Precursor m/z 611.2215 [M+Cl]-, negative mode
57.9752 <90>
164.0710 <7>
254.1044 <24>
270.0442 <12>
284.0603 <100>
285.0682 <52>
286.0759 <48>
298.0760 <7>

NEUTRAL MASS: 576.2519
FORMULA: C30H36N6O4S
FRAGMENTS: 254.1044 C13H12N5O-
GROUPS: ester, amide, thioether, benzene ring, long alkyl chain
SMILES: CCOC(=O)c1cccc(NC(=O)CCCCCCCSc2nnc(Cc3nn(C)c(=O)c4ccccc34)n2C)c1
NAME: IL-15-IN-1
INSTRUMENT: Orbitrap ID-X
COLLISION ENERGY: NCE 60
